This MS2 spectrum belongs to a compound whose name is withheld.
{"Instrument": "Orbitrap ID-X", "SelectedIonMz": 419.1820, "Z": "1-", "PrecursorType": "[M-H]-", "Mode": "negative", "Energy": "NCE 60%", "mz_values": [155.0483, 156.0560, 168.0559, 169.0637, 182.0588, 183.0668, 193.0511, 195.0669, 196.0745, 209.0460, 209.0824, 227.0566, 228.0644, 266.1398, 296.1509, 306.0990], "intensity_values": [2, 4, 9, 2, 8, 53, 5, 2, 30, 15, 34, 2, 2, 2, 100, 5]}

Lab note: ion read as [M-H]-, so M = 419.1820 + 1.0073 = 420.1893 Da.
The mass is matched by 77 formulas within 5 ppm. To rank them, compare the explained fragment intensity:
C17H25ClN10O -2.0 ppm, 100%
C22H24N6O3 -4.1 ppm, 100%
C16H25N10O2P -1.6 ppm, 98%
C16H28F4N2O6 +2.2 ppm, 98%
Tied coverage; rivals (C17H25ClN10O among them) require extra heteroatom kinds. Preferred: C22H24N6O3, -4.1 ppm, RDBE 14.
Diagnostic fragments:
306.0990 C16H12N5O2-, loss of C6H11NO
296.1509 C16H18N5O-, loss of C6H5NO2
209.0824 C12H9N4-, loss of C10H14N2O3
209.0460 C11H5N4O-, loss of C11H18N2O2
193.0511 C11H5N4-, loss of C11H18N2O3
183.0668 C10H7N4-, loss of C12H16N2O3
168.0559 C10H6N3-, loss of C12H17N3O3
Best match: Nc1c(C(=O)NCc2ccco2)c2nc3ccccc3nc2n1CCN1CCOCC1 [C22H24N6O3]
